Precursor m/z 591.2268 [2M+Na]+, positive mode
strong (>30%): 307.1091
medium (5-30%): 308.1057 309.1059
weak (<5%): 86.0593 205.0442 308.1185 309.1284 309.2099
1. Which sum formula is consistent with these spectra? C13H20N2O3S
2. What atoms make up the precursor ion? C26H40N4NaO6S2+
3. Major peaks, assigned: 86.0593 C4H8NO+
4. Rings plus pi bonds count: 5
5. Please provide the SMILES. C(=O)(OCC)C(C)(NC(=O)c1scnc1C)C(C)C
6. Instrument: Bruker timsTOF Pro 2
7. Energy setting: stepped 20/40 eV
8. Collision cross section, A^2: 238.3
